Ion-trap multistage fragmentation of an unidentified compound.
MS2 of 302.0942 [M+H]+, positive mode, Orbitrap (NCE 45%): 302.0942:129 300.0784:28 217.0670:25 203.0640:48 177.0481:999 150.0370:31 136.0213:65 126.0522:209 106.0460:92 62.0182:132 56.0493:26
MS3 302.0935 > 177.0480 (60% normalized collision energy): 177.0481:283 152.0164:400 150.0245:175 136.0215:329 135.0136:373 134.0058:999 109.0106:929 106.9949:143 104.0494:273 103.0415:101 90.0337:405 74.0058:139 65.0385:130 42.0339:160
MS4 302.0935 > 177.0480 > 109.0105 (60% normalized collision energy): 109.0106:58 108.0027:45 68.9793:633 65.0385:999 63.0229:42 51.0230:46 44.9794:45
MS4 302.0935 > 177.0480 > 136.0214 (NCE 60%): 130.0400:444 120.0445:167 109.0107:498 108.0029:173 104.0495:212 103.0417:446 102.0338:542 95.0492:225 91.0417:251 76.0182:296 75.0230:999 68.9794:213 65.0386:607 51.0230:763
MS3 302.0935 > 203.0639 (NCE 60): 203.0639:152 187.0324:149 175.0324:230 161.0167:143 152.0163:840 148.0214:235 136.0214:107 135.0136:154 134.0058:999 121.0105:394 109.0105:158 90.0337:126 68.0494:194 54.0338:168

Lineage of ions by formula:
C13H15F3N3S+ -(C4H6F3N)-> C9H9N2S+ -(C2H3N)-> C7H6NS+
C13H15F3N3S+ -(C2H4F3N)-> C11H11N2S+
{"formula": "C13H14F3N3S", "smiles": "FC(F)(F)CN1CCN(c2nsc3ccccc23)CC1"}
